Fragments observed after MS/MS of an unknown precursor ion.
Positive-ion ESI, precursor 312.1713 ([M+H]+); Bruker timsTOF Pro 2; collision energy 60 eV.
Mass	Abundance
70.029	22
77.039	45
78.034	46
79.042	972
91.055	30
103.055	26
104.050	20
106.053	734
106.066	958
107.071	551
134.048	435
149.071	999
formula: C18H21N3O2
smiles: CC(NC(=O)N1CCOCC1c1ccccc1)c1cccnc1
